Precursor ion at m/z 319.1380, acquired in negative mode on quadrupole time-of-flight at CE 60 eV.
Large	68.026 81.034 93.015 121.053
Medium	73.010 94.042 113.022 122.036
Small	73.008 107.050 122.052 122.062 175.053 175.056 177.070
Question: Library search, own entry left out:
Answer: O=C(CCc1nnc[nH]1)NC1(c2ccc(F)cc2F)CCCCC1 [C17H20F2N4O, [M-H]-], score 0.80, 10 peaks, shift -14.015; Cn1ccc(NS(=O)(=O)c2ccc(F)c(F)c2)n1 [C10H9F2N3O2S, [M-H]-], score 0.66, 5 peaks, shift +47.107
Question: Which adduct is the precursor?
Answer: [M-H]-
Question: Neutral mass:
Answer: 320.1449
Question: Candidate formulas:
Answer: C18H22ClFN2 (-0.9 ppm), C16H18F2N4O (+1.3 ppm), C11H16N10O2 (-1.5 ppm), C16H23F3OS (+9.7 ppm); 38 CHNOPSFCl formulas within 10 ppm
Question: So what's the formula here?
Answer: C16H18F2N4O
Question: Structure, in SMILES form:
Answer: O=C(CCc1nnc[nH]1)NC1(c2ccc(F)cc2F)CCCC1
